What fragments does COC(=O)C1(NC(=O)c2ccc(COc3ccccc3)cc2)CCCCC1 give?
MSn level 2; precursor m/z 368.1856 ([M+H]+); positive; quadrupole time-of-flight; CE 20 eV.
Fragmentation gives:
'118.042': 6 (C8H6O+),
'211.076': 100 (C14H11O2+),
'308.165': 69 (C20H22NO2+),
'336.160': 9 (C21H22NO3+),
'368.185': 6 (C22H26NO4+)
Ion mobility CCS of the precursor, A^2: 196.5
